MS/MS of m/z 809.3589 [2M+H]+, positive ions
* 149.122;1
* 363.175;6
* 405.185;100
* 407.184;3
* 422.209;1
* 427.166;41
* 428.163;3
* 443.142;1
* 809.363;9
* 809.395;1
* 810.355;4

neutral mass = 404.1770
formula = C21H28N2O4S
precursor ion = C42H57N4O8S2+
groups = amide, methoxy, aniline nitrogen, sulfonamide, benzene ring
smiles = CCc1cccc(CC)c1NS(=O)(=O)c1cc(CCNC(C)=O)ccc1OC
instrument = Bruker timsTOF Pro 2
collision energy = 20 eV
ccs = 276.1
